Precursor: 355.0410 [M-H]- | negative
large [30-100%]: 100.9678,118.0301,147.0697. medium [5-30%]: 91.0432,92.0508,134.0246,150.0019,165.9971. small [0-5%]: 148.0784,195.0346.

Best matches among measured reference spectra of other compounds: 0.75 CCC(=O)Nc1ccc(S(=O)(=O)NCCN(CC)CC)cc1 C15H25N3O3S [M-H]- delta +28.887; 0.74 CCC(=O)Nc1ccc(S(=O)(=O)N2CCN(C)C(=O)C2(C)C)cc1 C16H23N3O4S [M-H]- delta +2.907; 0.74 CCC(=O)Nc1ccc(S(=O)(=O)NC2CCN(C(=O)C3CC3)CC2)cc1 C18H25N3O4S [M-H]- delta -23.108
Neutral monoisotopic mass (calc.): 356.0476
Neutral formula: C12H15F3N2O3S2
Can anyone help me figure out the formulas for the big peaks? 118.0301 C7H4NO-, 100.9678 CF3S-, 92.0508 C6H6N-
In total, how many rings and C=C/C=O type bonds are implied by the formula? 5
Proposed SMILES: CCC(=O)Nc1ccc(S(=O)(=O)NCCSC(F)(F)F)cc1
Instrument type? Bruker timsTOF Pro 2
CE: 60 eV
Collision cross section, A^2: 176.5
